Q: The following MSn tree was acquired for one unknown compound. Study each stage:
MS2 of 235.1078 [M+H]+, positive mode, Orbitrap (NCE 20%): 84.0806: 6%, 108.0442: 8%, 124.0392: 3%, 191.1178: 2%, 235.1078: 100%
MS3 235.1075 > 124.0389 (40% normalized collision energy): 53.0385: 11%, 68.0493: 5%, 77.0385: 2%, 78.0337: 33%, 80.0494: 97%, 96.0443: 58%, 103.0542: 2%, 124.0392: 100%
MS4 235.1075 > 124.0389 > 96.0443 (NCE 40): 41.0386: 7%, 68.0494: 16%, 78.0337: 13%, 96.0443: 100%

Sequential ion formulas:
C12H15N2O3+ -(C6H9NO)-> C6H6NO2+ -(CO)-> C5H6NO+
Anyone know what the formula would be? C12H14N2O3. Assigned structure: c1ncccc1C(=O)N1CCCCC1C(=O)O.
